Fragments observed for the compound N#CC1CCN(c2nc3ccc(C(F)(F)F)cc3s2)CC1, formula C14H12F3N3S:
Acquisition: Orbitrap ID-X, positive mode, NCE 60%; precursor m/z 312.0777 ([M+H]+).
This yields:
55.0541(21%), 94.0649(21%), 204.0089(16%), 218.0121(17%), 231.0199(100%), 257.0354(48%), 295.0513(21%), 312.0776(53%)
